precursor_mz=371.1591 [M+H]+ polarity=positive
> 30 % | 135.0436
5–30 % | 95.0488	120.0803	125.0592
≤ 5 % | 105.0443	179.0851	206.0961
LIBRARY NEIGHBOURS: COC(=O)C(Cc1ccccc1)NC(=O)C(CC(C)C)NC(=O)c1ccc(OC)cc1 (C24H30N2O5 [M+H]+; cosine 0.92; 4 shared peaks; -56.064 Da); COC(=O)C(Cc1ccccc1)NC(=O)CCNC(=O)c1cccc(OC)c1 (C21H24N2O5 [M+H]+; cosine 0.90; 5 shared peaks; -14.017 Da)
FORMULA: C20H22N2O5
PRECURSOR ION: C20H23N2O5+
FRAGMENTS: 135.0436 C8H7O2+, 120.0803 C8H10N+, 95.0488 C6H7O+
DIAGNOSTIC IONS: 135.0436 = methylenedioxybenzyl or methoxybenzoyl, 120.0803 = phenylalanine immonium
GROUPS: ester, amide, methoxy, benzene ring
SMILES: COC(=O)C(Cc1ccccc1)NC(=O)CNC(=O)c1ccc(OC)cc1
INSTRUMENT: Orbitrap ID-X
COLLISION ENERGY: NCE 60
